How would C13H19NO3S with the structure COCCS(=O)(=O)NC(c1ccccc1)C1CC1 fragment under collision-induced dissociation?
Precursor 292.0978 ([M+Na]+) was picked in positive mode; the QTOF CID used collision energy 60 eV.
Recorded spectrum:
91.055	100
103.052	2
103.055	3
115.052	3
115.056	18
116.063	25
127.053	2
128.061	6
129.070	9
CCS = 163.9
